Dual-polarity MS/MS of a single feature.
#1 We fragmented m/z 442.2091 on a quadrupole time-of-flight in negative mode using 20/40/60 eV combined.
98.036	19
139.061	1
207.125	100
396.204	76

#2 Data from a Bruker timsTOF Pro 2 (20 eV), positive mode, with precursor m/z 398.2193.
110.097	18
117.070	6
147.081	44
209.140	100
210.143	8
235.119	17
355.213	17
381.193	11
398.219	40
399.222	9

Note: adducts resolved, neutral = 397.2109 from 442.2091 as [M+HCOO]-, 397.2120 from 398.2193 as [M+H]+.
Formula: C21H27N5O3
Fragments: from the [M+HCOO]- precursor, 396.204 C21H26N5O3-; 207.125 C10H15N4O-; 98.036 C3H4N3O-
Smiles: C1CN(C(=O)NCc2cccc3c2CCOC3)C(c2n[nH]c(=O)n2C)C1C1CC1
